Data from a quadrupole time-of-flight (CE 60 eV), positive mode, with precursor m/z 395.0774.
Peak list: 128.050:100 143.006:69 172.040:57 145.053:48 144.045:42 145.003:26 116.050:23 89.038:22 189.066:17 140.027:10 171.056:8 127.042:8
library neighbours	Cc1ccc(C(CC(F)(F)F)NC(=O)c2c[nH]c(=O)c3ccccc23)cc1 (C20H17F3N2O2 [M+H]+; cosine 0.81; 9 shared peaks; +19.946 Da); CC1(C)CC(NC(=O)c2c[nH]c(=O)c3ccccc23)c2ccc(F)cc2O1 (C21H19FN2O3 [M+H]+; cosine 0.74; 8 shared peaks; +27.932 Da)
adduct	[M+H]+
formula	C19H14ClF3N2O2
precursor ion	C19H15ClF3N2O2+
rdbe	12
smiles	O=C(NC(CC(F)(F)F)c1ccc(Cl)cc1)c1c[nH]c(=O)c2ccccc12
